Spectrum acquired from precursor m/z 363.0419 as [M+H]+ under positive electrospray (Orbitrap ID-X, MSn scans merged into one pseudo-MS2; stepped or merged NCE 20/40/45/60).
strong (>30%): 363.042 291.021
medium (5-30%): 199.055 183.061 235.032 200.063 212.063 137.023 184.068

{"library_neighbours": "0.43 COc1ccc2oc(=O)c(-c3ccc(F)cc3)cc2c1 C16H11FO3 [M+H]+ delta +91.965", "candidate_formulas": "C19H7FN2O5 (+2.0 ppm), C12H17Cl2FO7 (+3.0 ppm), C18H12ClFO5 (-3.1 ppm), C11H11F5N2O4S (-3.7 ppm), C9H13F3N4O4S2 (+4.4 ppm); 83 CHNOPSFCl formulas within 5 ppm", "formula": "C18H12ClFO5", "smiles": "CC(Oc1ccc2c(-c3ccc(F)cc3Cl)cc(=O)oc2c1)C(=O)O"}
